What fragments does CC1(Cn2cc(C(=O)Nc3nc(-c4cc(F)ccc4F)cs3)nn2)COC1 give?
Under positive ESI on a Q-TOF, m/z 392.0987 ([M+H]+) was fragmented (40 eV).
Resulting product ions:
{"msms": [[94.0661, 17], [114.0924, 20], [170.0004, 9], [171.0086, 13], [186.0195, 13], [198.0196, 18, "C9H6F2NS+"], [213.0303, 75, "C9H7F2N2S+"], [223.0143, 9, "C10H5F2N2S+"], [225.0304, 91], [237.0307, 51], [239.0097, 100, "C10H5F2N2OS+"], [239.0456, 14], [249.0298, 20], [253.0248, 12], [263.0089, 20], [264.0413, 29], [265.0247, 13], [266.0568, 9], [289.0614, 10], [292.0359, 16]]}
CCS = 194.6
